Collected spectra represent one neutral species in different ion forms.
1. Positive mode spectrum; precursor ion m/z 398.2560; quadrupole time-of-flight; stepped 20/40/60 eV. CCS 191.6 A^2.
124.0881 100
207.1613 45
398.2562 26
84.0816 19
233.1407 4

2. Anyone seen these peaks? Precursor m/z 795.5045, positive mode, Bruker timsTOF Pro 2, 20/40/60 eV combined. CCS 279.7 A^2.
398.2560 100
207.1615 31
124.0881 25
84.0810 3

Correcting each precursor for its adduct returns 397.2487 from 398.2560 as [M+H]+; 397.2486 from 795.5045 as [2M+H]+.
Question: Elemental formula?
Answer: C22H31N5O2
Question: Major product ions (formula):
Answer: from the [M+H]+ precursor, 233.1407 C12H17N4O+; 207.1613 C11H19N4+; 124.0881 C6H10N3+; 84.0816 C5H10N+
Question: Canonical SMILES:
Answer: C1CCn2c(nnc2C2CCCCN2C(=O)NCCc2ccccc2OCC)C1
